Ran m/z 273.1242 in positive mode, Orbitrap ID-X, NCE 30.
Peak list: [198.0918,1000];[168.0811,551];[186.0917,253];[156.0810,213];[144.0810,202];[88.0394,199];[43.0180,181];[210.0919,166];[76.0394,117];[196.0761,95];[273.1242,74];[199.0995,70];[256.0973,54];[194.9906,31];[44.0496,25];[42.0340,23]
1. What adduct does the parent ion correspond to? [M+H]+
2. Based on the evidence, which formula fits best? C15H16N2O3
3. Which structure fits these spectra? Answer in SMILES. CC(=O)c1ccc2cc(NCC(N)C(=O)O)ccc2c1
4. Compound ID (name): L-ANAP
